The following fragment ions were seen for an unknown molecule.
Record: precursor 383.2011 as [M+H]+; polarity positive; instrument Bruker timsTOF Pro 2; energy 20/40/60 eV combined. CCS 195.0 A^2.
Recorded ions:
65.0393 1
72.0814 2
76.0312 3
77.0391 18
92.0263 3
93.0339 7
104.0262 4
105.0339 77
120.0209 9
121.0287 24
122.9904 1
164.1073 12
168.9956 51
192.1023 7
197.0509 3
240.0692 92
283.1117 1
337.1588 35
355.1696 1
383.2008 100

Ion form [M+H]+; neutral M computed as 383.2011 - 1.0073 = 382.1938.
Against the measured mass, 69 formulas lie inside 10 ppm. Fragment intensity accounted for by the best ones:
C27H26O2 +1.4 ppm, 51%
C17H24F2N6O2 +2.5 ppm, 83%
C19H30N2O4S +3.1 ppm, 98%
C20H23FN6O +5.5 ppm, 71%
The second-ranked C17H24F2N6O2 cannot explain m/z 122.9904, whereas C19H30N2O4S assigns it as C6H3OS+.
Fragment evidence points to C19H30N2O4S; deviation +3.1 ppm, 6 rings plus double bonds.
Assigned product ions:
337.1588 C17H25N2O3S+, loss of ethanol (C2H6O)
240.0692 C11H14NO3S+, loss of C8H17NO
168.9956 C7H5O3S+, loss of C12H26N2O
121.0287 C7H5O2+, loss of C12H26N2O2S
105.0339 C7H5O+, loss of C12H26N2O3S; benzoyl
Verdict: CCOCC1CCCN(C(=O)c2cccc(S(=O)(=O)N(CC)CC)c2)C1 (formula C19H30N2O4S).
